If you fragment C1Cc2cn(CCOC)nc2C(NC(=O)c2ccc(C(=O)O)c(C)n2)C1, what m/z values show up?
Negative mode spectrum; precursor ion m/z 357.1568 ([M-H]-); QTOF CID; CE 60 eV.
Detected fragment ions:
90.0343 15 C6H4N-
92.0496 100 C6H6N-
106.0417 3
107.0618 3 C6H7N2-
117.0475 5 C7H5N2-
119.0620 63 C7H7N2-
134.0728 10 C7H8N3-
221.0834 2
CCS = 208.1
